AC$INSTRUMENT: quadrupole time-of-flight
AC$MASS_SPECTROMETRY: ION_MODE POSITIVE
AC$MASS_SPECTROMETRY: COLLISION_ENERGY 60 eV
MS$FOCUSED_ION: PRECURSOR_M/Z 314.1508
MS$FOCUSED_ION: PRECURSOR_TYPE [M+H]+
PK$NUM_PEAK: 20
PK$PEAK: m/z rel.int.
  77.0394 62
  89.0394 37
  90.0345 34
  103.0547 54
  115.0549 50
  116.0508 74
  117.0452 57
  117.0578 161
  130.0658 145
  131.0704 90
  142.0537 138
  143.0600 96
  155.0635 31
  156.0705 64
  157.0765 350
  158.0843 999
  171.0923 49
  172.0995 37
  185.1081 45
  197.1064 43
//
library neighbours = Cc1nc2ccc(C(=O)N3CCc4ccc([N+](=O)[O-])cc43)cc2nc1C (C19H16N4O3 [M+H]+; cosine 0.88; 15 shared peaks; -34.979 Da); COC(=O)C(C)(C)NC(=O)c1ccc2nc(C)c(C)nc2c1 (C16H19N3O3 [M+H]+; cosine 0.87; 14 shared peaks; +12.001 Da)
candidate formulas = C12H22F3N3OS (-0.1 ppm), C9H21ClFN7O2 (+1.9 ppm), C17H19N3O3 (+2.8 ppm), C15H16FN7 (-5.1 ppm); 34 CHNOPSFCl formulas within 10 ppm
formula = C17H19N3O3
rdbe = 10
smiles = n1c(C)c(C)nc2ccc(C(=O)N(C3CC3)C(C)C(=O)O)cc12
name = 2-[N-cyclopropyl-1-(2,3-dimethylquinoxalin-6-yl)formamido]propanoic acid
